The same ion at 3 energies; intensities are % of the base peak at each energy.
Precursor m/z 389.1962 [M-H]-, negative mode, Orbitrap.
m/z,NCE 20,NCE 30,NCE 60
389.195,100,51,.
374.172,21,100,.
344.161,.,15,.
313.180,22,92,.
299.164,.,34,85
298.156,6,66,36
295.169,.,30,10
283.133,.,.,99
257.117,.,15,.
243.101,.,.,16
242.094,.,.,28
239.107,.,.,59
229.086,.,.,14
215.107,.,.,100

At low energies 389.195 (C22H29O6-) dominates the spectrum; 215.107 (C14H15O2-) does so at high energies.
- MS2 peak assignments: 374.172 C21H26O6-; 344.161 C20H24O5-; 313.180 C20H25O3-; 299.164 C19H23O3-; 298.156 C19H22O3-; 295.169 C20H23O2-; 283.133 C18H19O3-; 257.117 C16H17O3-
- Neutral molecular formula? C22H30O6
- Assign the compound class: Lipids and lipid-like molecules > Prenol lipids > Terpene lactones
- Compound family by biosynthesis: Terpenoids / Diterpenoids
- Elucidated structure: C1CCC(C)(C)C2C3OC(=O)C12c1c(O)c(O)c(C(C)C)c(OC)c1C3OC
- Which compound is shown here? 11,12-Dihydroxy-7,14-dimethoxy-8,11,13-abietatrien-20,6-olide
- Where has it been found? Salvia rosmarinus, Salvia officinalis
